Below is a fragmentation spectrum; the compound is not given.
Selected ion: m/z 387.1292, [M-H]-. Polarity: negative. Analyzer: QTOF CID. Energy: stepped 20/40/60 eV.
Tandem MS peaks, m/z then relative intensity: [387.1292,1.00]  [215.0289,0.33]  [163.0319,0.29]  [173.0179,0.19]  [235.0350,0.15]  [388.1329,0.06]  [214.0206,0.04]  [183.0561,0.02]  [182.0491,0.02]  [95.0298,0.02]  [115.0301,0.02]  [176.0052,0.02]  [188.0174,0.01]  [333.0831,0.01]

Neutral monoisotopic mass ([M-H]-): 387.1292 + 1.0073 = 388.1365 Da
Mass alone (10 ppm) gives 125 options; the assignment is C19H21FN4O2S, error -1.2 ppm, RDBE 11.
Can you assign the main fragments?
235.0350 C11H8FN2OS-, loss of C8H12N2O
215.0289 C11H7N2OS-, loss of C8H13FN2O
214.0206 C11H6N2OS-, loss of C8H14FN2O
173.0179 C9H5N2S-, loss of C10H15FN2O2
Proposed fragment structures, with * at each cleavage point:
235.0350 *Cc1csc(NC(=O)c2ccccc2F)n1
215.0289 *Cc1csc(NC(=O)c2ccccc2*)n1
214.0206 *Cc1csc(NC(=O)c2ccccc2*)n1
Annotation: O=C(Cc1csc(NC(=O)c2ccccc2F)n1)NCCN1CC=CCC1, C19H21FN4O2S
